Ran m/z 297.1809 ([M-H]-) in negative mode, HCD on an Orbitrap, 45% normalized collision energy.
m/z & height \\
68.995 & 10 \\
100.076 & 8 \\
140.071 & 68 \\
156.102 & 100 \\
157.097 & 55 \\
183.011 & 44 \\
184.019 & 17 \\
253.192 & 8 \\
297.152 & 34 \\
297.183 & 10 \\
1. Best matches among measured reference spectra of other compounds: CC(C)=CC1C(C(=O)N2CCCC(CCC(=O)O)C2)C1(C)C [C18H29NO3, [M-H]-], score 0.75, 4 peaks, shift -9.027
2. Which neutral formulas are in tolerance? C10H27ClN6O2 (-0.8 ppm), C15H29ClF2O (+2.3 ppm), C15H26N2O4 (-3.6 ppm); 9 CHNOPSFCl formulas within 5 ppm
3. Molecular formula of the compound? C15H26N2O4
4. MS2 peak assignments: 157.097 C7H13N2O2-, 156.102 C8H14NO2-, 140.071 C7H10NO2-
5. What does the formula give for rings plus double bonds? 4
6. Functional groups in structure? carboxylic acid, amide, piperidine
7. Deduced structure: C1CC(CCC(=O)O)CCN1C(=O)CNC(=O)C(C)(C)C
